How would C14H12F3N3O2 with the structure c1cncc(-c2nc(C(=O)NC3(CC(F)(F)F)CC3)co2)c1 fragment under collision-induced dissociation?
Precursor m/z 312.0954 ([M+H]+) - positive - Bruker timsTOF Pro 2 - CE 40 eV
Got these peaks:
less abundant: 78.034 / 105.045 / 107.061 / 117.045 / 146.048 / 163.050 / 172.051 / 224.082 / 226.097 / 312.095. abundant: 79.042 / 106.029 / 135.056 / 160.051 / 173.035 / 292.089.
